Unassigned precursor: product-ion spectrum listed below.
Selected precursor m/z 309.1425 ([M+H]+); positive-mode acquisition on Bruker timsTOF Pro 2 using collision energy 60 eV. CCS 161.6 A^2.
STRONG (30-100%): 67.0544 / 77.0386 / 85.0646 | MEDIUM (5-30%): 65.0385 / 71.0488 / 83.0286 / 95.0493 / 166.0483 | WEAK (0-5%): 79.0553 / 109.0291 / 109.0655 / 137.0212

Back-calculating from [M+H]+, 309.1425 - 1.0073 yields a neutral mass of 308.1352 Da.
Elemental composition C13H19F3N2O3 (+1.4 ppm, RDBE 4), picked from 33 formulas within 10 ppm.
Assigned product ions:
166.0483 C6H7F3NO+, loss of C7H13NO2
137.0212 C5H4F3O+, loss of C8H16N2O2
95.0493 C6H7O+, loss of C7H13F3N2O2
85.0646 C5H9O+, loss of C8H11F3N2O2
77.0386 C6H5+, loss of C7H15F3N2O3
71.0488 C4H7O+, loss of C9H13F3N2O2
67.0544 C5H7+, loss of C8H13F3N2O3
65.0385 C5H5+, loss of C8H15F3N2O3
Answer: (3S,4S)-1-[1-(2-methoxyethyl)cyclopropanecarbonyl]-4-(trifluoromethyl)pyrrolidine-3-carboxamide; C13H19F3N2O3; COCCC1(C(=O)N2CC(C(N)=O)C(C(F)(F)F)C2)CC1
